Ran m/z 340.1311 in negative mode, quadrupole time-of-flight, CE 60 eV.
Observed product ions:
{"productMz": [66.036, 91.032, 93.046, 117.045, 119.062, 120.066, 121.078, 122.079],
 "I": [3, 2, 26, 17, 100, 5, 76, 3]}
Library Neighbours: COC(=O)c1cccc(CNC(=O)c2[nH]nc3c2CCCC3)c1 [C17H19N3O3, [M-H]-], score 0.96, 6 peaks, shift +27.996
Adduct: [M-H]-
Neutral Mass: 341.1376
Candidate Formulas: C11H16F5N7 (-1.0 ppm), C18H19N3O4 (+2.4 ppm), C10H21ClF5N5 (-6.4 ppm), C15H29ClFNS2 (-8.9 ppm); 55 CHNOPSFCl formulas within 10 ppm
Formula: C18H19N3O4
Fragments: 121.078 C7H9N2-, 119.062 C7H7N2-, 117.045 C7H5N2-, 93.046 C5H5N2-
Rdbe: 11
Smiles: O=C(NC(C(=O)O)c1ccc2c(c1)CCO2)c1n[nH]c2c1CCCC2
